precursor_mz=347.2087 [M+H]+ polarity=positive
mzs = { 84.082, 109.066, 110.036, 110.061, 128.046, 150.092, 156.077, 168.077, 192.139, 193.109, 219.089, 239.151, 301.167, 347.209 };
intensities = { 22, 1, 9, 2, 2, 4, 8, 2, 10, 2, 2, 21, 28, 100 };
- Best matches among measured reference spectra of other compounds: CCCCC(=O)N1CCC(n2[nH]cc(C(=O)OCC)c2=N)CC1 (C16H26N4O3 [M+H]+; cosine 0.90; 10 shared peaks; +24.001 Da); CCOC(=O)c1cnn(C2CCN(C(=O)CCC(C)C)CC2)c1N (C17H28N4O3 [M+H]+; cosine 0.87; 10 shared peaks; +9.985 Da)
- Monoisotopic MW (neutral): 346.2005
- Deduce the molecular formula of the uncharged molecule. C18H26N4O3
- What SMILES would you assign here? CCOC(=O)c1c[nH]n(C2CCN(C(=O)CC3C=CCC3)CC2)c1=N
- Instrument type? Bruker timsTOF Pro 2
- Which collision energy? stepped 20/40/60 eV
- CCS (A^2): 183.6
